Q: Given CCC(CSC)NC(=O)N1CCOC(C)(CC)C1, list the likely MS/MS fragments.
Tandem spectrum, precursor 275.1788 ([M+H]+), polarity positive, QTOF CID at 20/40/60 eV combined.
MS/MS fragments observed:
87.081 9 C5H11O+
88.040 5 C3H6NO2+
103.058 35 C5H11S+
128.108 6 C7H14NO+
130.123 100 C7H16NO+
156.102 35 C8H14NO2+
227.176 29 C12H23N2O2+
275.180 37 C13H27N2O2S+
Ion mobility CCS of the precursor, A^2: 164.4
